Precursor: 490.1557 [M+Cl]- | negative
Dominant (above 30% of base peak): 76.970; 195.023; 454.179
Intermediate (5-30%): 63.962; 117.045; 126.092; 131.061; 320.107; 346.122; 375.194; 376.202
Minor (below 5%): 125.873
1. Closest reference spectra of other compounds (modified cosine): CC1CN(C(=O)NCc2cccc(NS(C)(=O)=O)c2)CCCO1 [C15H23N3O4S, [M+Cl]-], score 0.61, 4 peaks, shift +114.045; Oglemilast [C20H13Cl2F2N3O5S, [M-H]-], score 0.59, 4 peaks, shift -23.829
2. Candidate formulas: C22H31F2N3OS2 (-3.0 ppm), C24H29N3O4S (-3.5 ppm), C14H33ClF3N7S2 (-3.6 ppm), C19H35ClFN3O2S2 (+4.3 ppm); 94 CHNOPSFCl formulas within 5 ppm
3. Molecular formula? C24H29N3O4S
4. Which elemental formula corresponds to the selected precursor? C24H29ClN3O4S-
5. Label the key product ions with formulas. 454.179 C24H28N3O4S-, 376.202 C23H26N3O2-, 195.023 C8H7N2O2S-, 131.061 C8H7N2-, 126.092 C7H12NO-, 117.045 C7H5N2-, 76.970 CHO2S-, 63.962 O2S-
6. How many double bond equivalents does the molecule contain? 12
7. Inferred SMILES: c1ccc(NS(C)(=O)=O)cc1C1=NN(C(=O)C2CCCCC2)C(c2ccc(OC)cc2)C1
8. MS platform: Orbitrap ID-X, MSn scans merged into one pseudo-MS2
9. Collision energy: stepped or merged NCE 15/20/40/60
